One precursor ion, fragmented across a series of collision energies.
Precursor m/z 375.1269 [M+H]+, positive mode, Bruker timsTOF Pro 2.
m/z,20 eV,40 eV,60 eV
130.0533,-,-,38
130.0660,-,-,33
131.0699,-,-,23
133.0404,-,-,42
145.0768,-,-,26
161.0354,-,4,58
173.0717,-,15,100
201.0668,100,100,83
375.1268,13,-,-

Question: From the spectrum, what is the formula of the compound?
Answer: C18H16F2N4O3
Question: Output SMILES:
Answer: O=C(NCc1ccc(OC(F)F)cn1)c1ccc2c(c1)[nH]c(=O)n2C1CC1
